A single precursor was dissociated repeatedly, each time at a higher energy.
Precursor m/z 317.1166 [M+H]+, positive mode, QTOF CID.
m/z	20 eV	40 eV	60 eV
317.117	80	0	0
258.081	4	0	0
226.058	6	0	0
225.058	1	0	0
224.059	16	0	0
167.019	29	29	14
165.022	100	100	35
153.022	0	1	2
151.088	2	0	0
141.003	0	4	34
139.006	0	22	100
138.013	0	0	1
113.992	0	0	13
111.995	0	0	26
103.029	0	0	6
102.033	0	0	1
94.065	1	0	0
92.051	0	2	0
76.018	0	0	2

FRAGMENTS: 224.059 C10H11ClN3O+; 165.022 C8H6ClN2+
FORMULA: C16H17ClN4O
SMILES: OCCN(Cc1cccnc1)Cc1cn2cc(Cl)ccc2n1
